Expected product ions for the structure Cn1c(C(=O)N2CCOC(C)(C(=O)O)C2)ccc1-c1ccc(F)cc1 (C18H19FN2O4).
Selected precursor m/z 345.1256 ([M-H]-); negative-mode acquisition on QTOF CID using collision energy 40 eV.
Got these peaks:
-----
- 172.057 (81) "C11H7FN-"
- 174.072 (100) "C11H9FN-"
- 218.063 (8)
- 345.129 (3) "C18H18FN2O4-"
-----
CCS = 179.7
